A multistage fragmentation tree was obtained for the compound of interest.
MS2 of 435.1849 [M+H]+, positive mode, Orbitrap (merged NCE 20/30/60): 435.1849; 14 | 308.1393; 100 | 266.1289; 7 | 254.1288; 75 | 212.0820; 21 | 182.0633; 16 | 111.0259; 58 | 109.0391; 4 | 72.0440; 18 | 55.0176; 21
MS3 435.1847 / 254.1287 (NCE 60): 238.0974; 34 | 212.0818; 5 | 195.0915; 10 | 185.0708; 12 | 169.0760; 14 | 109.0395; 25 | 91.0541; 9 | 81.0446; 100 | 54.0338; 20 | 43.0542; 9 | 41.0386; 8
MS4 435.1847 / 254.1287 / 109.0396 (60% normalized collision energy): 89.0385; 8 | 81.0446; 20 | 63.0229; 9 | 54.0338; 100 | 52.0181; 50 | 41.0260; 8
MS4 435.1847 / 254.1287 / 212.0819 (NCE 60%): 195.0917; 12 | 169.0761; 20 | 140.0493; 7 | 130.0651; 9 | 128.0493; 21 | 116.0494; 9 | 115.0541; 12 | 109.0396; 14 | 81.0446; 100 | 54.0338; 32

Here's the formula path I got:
C24H27N4O2S+, minus C9H11NOS gives C15H16N3O+, minus C3H6 gives C12H10N3O+
formula	C24H26N4O2S
smiles	c1cc(C(C)C)ccc1-c1cc2c(=O)n(CCC(=O)NCCc3cccs3)ccn2n1
